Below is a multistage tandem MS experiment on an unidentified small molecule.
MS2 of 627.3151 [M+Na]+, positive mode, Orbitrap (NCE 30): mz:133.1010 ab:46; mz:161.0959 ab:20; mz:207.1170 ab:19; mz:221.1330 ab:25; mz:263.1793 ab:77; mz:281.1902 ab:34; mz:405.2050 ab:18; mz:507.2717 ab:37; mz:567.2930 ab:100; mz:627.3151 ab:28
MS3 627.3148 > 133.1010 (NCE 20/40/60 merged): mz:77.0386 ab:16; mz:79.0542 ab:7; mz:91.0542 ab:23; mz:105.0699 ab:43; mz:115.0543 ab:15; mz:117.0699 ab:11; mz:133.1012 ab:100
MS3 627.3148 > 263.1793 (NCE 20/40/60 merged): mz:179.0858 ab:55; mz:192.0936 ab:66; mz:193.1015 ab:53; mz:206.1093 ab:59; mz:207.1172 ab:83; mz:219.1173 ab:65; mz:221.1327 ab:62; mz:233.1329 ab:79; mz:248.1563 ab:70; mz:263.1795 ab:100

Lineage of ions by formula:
C33H48NaO10+ -(C23H35NaO10)-> C10H13+
formula: C33H48O10
np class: Terpenoids; Diterpenoids
smiles: C=C1C(OC(C)=O)CCC2(C)C(OC(C)=O)C(OC(C)=O)C3=C(C)CC(OC(=O)C(C)CC)C(C(OC(C)=O)C12)C3(C)C
reported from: Taxus wallichiana
